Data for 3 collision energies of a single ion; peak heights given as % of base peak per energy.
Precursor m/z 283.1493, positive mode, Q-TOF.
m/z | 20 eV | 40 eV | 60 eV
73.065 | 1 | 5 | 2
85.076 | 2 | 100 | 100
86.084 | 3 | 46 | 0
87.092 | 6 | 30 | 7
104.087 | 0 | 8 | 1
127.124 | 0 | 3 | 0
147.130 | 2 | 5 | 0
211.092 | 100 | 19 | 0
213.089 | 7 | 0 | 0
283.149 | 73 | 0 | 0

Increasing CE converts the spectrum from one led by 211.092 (C7H16FN2O2S+) to one led by 85.076 (C4H9N2+).
Q: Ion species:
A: [M+H]+
Q: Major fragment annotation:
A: 211.092 C7H16FN2O2S+; 87.092 C4H11N2+; 86.084 C4H10N2+; 85.076 C4H9N2+
Q: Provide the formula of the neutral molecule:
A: C11H23FN2O3S
Q: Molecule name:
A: 2-[4-(3-fluoropropanesulfonyl)piperazin-1-yl]-2-methylpropan-1-ol
Q: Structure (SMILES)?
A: CC(C)(CO)N1CCN(S(=O)(=O)CCCF)CC1
